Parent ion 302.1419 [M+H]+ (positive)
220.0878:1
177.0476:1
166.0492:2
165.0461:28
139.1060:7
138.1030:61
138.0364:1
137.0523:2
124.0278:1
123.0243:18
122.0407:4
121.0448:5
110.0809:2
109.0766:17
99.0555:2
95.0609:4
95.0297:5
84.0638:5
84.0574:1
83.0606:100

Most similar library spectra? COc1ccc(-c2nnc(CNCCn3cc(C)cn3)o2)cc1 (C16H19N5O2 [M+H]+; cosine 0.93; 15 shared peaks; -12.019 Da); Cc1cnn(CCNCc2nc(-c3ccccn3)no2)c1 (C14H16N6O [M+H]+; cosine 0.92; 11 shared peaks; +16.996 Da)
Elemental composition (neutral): C15H16FN5O
For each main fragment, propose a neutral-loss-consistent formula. 165.0461 C8H6FN2O+; 138.1030 C7H12N3+; 95.0609 C5H7N2+; 95.0297 C6H4F+; 83.0606 C4H7N2+
Output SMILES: Cc1cnn(CCNCc2nnc(-c3ccc(F)cc3)o2)c1
Instrument: Bruker timsTOF Pro 2
CE: 40 eV
Collision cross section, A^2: 171.4
